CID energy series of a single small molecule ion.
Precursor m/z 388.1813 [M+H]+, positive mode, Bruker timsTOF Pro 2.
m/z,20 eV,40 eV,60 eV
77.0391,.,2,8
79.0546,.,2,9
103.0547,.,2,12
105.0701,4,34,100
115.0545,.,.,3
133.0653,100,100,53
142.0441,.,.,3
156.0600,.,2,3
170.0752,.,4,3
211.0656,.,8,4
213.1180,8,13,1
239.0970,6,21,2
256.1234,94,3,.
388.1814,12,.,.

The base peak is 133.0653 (C9H9O+) when the collision energy is low and 105.0701 (C8H9+) when it is high.
Question: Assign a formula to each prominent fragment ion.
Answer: 256.1234 C10H18N5OS+, 239.0970 C10H15N4OS+, 213.1180 C9H17N4S+, 133.0653 C9H9O+, 105.0701 C8H9+, 103.0547 C8H7+
Question: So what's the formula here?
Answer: C19H25N5O2S
Question: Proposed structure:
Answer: CCc1nsc(N2CCCN(C(=O)NC3CCOc4ccccc43)CC2)n1
